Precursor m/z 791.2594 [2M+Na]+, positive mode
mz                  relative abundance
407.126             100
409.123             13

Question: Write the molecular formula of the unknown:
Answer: C20H21ClN4O2
Question: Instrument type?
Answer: Bruker timsTOF Pro 2
Question: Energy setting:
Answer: 60 eV
Question: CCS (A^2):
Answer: 269.8
